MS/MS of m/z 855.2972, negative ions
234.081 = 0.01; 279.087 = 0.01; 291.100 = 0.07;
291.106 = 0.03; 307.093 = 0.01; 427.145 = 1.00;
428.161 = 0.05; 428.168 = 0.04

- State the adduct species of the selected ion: [2M-H]-
- Enter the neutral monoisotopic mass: 428.1518
- Molecular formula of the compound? C21H24N4O4S
- Give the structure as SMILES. CCN(CC)S(=O)(=O)c1ccc2nc(O)cc(C(=O)NCCc3ccccn3)c2c1
- Library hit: 6-(diethylsulfamoyl)-2-hydroxy-N-[2-(pyridin-2-yl)ethyl]quinoline-4-carboxamide
- Instrument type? Bruker timsTOF Pro 2
- CE: 60 eV
- Collision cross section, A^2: 275.7
